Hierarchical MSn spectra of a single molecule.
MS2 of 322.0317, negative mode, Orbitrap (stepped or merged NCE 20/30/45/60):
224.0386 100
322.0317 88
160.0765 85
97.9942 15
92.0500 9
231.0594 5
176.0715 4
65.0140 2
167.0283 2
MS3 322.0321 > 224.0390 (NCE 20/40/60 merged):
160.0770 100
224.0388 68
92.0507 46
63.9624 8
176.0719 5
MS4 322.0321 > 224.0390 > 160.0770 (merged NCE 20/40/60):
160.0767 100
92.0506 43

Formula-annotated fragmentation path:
C13H12N3O3S2- -(C3H2N2S)-> C10H10NO3S- -(O2S)-> C10H10NO-
Adduct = [M-H]-
Formula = C13H13N3O3S2
Name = N-[4-(1,3-thiazol-2-ylsulfamoyl)phenyl]cyclopropanecarboxamide
Smiles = O=C(Nc1ccc(S(=O)(=O)Nc2nccs2)cc1)C1CC1
